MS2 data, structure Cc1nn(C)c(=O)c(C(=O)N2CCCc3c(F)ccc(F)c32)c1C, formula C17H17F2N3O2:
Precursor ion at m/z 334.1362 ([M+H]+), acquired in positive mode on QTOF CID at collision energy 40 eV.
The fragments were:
# abundant [above 30% of base peak]
165.0665	136.0398
# less abundant [5-30%]
108.0451	137.0715
# low abundance [below 5%]
80.0502	92.0503
Collision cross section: 166.0
